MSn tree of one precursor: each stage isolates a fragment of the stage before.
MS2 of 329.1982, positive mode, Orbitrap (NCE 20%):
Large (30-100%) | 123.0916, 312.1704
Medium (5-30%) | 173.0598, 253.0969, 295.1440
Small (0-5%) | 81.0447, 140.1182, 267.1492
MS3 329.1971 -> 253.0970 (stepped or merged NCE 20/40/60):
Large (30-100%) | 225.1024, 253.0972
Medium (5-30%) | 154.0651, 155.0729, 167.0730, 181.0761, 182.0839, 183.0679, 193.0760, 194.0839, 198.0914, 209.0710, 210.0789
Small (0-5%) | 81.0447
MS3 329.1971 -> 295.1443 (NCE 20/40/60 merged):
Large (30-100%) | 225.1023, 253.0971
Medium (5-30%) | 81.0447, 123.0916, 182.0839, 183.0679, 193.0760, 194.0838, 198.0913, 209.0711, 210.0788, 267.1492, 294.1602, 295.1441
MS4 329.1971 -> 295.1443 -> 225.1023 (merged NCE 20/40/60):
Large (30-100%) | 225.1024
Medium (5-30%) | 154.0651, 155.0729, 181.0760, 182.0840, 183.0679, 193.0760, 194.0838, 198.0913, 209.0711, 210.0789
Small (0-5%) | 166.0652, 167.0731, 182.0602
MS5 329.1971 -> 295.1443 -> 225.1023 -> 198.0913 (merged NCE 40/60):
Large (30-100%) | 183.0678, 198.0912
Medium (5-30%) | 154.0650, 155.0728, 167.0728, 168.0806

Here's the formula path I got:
C18H25N4O2+ -(C3H12N2)-> C15H13N2O2+
C18H25N4O2+ -(H6N2)-> C18H19N2O2+
{"adduct": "[M+H]+", "formula": "C18H24N4O2", "smiles": "COc1cccc2c1CCC2(N)C(=O)NCc1ccn(C(C)C)n1"}
